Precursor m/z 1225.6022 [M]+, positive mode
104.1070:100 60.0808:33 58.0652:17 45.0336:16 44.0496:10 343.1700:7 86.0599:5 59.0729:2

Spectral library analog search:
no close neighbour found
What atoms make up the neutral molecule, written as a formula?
C63H85N8O17+
Which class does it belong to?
Organic acids and derivatives > Carboxylic acids and derivatives
Give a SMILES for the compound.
CCCCCOc1ccc(-c2ccc(-c3ccc(C(=O)NC4CC(O)C(OCC[N+](C)(C)C)NC(=O)C5C(O)C(C)CN5C(=O)C(C(C)O)NC(=O)C(C(O)C(O)c5ccc(O)cc5)NC(=O)C5CC(O)CN5C(=O)C(C(C)O)NC4=O)cc3)cc2)cc1
What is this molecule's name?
Rezafungin
Which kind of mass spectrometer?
Orbitrap ID-X, MSn scans merged into one pseudo-MS2
Collision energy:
stepped or merged NCE 20/40/45/60
